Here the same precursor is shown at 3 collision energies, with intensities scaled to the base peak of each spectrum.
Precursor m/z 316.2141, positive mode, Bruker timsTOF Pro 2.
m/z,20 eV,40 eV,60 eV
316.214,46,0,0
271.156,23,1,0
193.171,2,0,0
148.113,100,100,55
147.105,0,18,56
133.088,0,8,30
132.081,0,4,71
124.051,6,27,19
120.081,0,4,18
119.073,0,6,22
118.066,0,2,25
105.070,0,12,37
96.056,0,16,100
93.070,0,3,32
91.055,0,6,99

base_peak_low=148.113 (C10H14N+); base_peak_high=96.056 (C4H6N3+)
Question: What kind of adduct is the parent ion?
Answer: [M+H]+
Question: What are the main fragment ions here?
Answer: 271.156 C15H19N4O+; 148.113 C10H14N+; 147.105 C10H13N+; 132.081 C9H10N+; 124.051 C5H6N3O+; 120.081 C8H10N+; 119.073 C8H9N+; 118.066 C8H8N+
Question: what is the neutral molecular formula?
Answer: C17H25N5O
Question: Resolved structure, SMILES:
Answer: CCN(Cc1ccc(CN(C)C)cc1)C(=O)CCc1nnc[nH]1
